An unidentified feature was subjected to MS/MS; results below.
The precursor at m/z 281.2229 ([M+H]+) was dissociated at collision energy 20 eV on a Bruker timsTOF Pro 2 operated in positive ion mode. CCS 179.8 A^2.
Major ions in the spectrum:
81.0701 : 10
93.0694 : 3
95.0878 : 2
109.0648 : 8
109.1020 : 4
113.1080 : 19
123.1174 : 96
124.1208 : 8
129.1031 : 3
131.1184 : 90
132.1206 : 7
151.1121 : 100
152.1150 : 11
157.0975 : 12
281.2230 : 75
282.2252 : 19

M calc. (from [M+H]+): 281.2229 - 1.0073 = 280.2156 Da
My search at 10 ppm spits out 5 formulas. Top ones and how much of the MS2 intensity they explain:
C9H28N8S -0.5 ppm, 5%
C16H28N2O2 +1.9 ppm, 87%
C13H29FN2O3 -2.1 ppm, 23%
C11H29ClN6 +5.0 ppm, 0%
C9H25FN8O +7.5 ppm, 55%
Of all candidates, C16H28N2O2 explains the product ions best (+1.9 ppm, RDBE 4).
Fragment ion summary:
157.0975 C7H13N2O2+, loss of C9H16
151.1121 C10H15O+, loss of C6H14N2O
131.1184 C6H15N2O+, loss of C10H14O
129.1031 C6H13N2O+, loss of C10H16O
123.1174 C9H15+, loss of C7H14N2O2
113.1080 C6H13N2+, loss of C10H16O2
109.1020 C8H13+, loss of C8H16N2O2
109.0648 C7H9O+, loss of C9H20N2O
81.0701 C6H9+, loss of C10H20N2O2
Structural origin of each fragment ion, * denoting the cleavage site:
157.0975 *C(=O)N1CCN(CCO)CC1
151.1121 *C(=O)C1C(C=C(C)C)C1(C)C
131.1184 *N1CCN(CCO)CC1
129.1031 *N1CCN(CCO)CC1
These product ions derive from CC(C)=CC1C(C(=O)N2CCN(CCO)CC2)C1(C)C, molecular formula C16H28N2O2.
Stereochemistry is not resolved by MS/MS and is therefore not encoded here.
